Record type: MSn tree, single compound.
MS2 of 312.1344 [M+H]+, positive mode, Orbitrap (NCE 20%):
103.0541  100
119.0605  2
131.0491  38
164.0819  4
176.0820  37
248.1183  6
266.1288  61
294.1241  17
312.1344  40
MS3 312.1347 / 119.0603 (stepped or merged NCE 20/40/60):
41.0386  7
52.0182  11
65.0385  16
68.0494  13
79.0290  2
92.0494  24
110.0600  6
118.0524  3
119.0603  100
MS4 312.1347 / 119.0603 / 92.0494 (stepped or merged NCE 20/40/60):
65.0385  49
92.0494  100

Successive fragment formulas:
C17H18N3O3+, minus C10H11NO3 gives C7H7N2+, minus CHN gives C6H6N+
formula: C17H17N3O3
smiles: C1CC1c1nccc(C(=O)NCC(C(=O)O)c2ccccc2)n1
